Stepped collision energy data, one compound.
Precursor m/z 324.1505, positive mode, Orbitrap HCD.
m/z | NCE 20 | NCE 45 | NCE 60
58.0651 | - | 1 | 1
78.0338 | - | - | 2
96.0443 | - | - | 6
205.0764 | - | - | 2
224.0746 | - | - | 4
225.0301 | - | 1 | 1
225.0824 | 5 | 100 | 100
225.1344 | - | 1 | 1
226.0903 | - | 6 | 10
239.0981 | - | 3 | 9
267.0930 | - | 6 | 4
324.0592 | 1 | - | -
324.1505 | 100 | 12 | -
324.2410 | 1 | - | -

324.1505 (C19H19FN3O+) dominates at low energy and 225.0824 (C14H10FN2+) at high energy.
{"adduct": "[M+H]+", "fragments": "225.0824 C14H10FN2+", "formula": "C19H18FN3O", "smiles": "O=C(CCc1c(-c2ccc(F)cc2)nc2ccccn12)NC1CC1"}
